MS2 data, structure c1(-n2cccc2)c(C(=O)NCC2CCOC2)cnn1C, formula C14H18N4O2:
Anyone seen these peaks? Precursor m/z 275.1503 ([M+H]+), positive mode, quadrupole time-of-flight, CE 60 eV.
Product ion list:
76.0313 19
78.0341 20
80.0502 13
90.0347 14
91.0422 10
91.0544 11
92.0372 10
92.0501 76
93.0464 33
103.0422 93
104.0490 73
105.0461 37
107.0609 12
117.0453 32
117.0575 19
118.0529 23
119.0612 70
146.0716 11
159.0435 37
174.0669 100
